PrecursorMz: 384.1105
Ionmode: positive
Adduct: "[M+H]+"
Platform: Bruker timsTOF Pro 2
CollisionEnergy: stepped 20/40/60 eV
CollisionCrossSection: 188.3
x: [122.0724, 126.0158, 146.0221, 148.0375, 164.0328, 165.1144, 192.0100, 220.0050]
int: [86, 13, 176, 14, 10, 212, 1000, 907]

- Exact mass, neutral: 383.1028
- Give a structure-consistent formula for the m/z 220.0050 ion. C8H5F3NOS+
- Top-ranked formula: C16H16F3N5OS
- Notes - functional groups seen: amide, aniline nitrogen, thioether, pyridine, piperazine, pyrimidine, trifluoromethyl
- Suggested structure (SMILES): O=C(CSc1ccc(C(F)(F)F)cn1)N1CCN(c2ncccn2)CC1
